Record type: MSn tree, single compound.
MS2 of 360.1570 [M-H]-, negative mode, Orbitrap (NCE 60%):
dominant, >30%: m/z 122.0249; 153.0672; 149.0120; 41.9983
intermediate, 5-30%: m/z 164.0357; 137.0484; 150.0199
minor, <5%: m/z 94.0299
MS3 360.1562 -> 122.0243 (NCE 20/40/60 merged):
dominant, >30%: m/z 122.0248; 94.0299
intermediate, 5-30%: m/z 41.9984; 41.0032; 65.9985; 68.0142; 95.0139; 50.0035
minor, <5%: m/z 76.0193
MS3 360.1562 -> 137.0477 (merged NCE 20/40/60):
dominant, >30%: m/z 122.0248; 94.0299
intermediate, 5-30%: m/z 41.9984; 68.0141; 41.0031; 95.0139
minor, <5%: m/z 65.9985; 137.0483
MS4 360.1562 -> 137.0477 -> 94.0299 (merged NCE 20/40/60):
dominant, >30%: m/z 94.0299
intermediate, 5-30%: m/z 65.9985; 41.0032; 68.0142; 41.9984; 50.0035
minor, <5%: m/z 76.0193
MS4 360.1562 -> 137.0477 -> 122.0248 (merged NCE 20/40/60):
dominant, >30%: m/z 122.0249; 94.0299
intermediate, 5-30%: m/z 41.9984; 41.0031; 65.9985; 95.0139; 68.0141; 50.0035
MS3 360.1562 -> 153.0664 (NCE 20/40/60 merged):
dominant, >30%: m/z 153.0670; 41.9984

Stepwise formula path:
C18H22N3O5- -(C12H18N2O3)-> C6H4NO2-
C18H22N3O5- -(C11H15N2O3)-> C7H7NO2- -(C2H3O)-> C5H4NO-
C18H22N3O5- -(C11H15N2O3)-> C7H7NO2- -(CH3)-> C6H4NO2-
C18H22N3O5- -(C11H13NO3)-> C7H9N2O2-
{"formula": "C18H23N3O5", "smiles": "COc1ccc(NC(=O)C(C)N2C(=O)NC3(CCCC3)C2=O)cc1OC"}
